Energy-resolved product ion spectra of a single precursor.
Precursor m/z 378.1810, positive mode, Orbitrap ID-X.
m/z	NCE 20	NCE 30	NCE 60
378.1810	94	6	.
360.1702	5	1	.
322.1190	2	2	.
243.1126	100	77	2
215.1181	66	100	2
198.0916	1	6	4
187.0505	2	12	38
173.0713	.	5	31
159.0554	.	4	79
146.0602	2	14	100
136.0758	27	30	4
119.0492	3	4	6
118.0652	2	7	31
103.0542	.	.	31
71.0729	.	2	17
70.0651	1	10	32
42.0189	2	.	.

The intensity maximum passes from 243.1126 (C14H15N2O2+) at low energy to 146.0602 (C9H8NO+) at high energy.
Ionized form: [M+H]+. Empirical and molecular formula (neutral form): C22H23N3O3. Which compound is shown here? EiM08-38448. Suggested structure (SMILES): CC(C)Cn1nc(CC(=O)NCC(=O)c2ccccc2)c2ccccc2c1=O.
